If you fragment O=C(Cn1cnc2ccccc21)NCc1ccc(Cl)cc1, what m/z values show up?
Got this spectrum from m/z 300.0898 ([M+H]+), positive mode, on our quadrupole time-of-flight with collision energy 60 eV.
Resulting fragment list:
[89.039, 22];[92.050, 11];[99.000, 9]
[104.050, 6];[119.061, 68];[125.016, 100]
[131.061, 37]
Collision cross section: 175.2
